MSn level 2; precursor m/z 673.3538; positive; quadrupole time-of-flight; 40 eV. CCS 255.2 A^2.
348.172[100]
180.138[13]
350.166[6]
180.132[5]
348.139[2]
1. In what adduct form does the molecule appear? [2M+Na]+
2. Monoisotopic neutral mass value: 325.1824
3. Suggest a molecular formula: C16H27N3O2S
4. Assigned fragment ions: 348.172 C16H27N3NaO2S+, 180.138 C11H18NO+
5. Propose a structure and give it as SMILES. Cc1cnc(CCNC(=O)N2CCCC2(CO)CC(C)C)s1
